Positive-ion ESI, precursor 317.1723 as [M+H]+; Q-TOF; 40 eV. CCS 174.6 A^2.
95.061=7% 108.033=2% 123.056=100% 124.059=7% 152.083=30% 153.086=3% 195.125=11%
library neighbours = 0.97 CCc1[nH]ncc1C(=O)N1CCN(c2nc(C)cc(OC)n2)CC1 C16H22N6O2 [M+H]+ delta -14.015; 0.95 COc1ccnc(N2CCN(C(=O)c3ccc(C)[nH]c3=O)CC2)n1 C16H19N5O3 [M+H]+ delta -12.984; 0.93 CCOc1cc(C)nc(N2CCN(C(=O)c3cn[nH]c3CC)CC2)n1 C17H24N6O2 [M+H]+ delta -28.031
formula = C15H20N6O2
smiles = CCc1[nH]ncc1C(=O)N1CCN(c2nccc(OC)n2)CC1
name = 2-[4-(5-ethyl-1H-pyrazole-4-carbonyl)piperazin-1-yl]-4-methoxypyrimidine
